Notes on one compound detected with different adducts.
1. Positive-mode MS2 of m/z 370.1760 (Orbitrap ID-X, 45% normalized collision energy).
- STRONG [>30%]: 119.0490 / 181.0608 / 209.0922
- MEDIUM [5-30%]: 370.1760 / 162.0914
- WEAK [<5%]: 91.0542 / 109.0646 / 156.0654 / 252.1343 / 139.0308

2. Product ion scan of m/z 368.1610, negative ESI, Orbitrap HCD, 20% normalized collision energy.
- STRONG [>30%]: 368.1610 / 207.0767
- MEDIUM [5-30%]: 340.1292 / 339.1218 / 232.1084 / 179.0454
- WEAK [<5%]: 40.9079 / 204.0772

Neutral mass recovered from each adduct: 369.1687 from 370.1760 as [M+H]+, 369.1683 from 368.1610 as [M-H]-.
{"formula": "C20H23N3O4", "fragments": "from the [M+H]+ precursor, 209.0922 C10H13N2O3+, 181.0608 C8H9N2O3+, 162.0914 C10H12NO+, 119.0490 C8H7O+, 91.0542 C7H7+", "smiles": "CCOc1cn2c(cc1=O)C(=O)N(CCNC(=O)c1ccccc1C)CC2"}
